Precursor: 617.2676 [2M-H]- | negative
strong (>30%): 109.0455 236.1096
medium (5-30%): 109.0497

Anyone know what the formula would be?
C16H20FNO4
Interpreted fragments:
236.1096 C13H15FNO2-, 109.0455 C7H6F-
Record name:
3-[1-(2-fluoro-5-methylphenyl)-N-(oxan-4-yl)formamido]propanoic acid
What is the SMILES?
Cc1ccc(F)c(C(=O)N(CCC(=O)O)C2CCOCC2)c1
MS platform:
Bruker timsTOF Pro 2
Collision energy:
60 eV
Collision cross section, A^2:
241.5
